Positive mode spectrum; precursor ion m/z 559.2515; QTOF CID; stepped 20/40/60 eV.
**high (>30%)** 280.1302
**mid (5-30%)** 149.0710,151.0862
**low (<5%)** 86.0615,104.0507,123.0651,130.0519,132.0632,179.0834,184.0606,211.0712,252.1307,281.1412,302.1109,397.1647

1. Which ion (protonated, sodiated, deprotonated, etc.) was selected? [2M+H]+
2. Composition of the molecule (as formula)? C13H17N3O4
3. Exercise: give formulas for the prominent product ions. 280.1302 C13H18N3O4+; 151.0862 C8H11N2O+; 149.0710 C8H9N2O+
4. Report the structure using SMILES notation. C(=O)(c1cncnc1C(C)C)N1CCOC(C(=O)O)C1
5. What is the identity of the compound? 4-[4-(propan-2-yl)pyrimidine-5-carbonyl]morpholine-2-carboxylic acid
